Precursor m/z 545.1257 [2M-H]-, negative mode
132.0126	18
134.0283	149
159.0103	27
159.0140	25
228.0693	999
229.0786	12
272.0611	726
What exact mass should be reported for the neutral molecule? 273.0671
Which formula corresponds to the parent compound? C11H15NO5S
Interpreted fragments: 228.0693 C10H14NO3S-; 134.0283 C4H8NO2S-
Detected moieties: carboxylic acid; sulfonamide; pyrrolidine; furan
Report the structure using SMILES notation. Cc1cc(S(=O)(=O)N2CCC(C(=O)O)C2)c(C)o1
MS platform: Bruker timsTOF Pro 2
Collision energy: 40 eV
CCS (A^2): 214.3
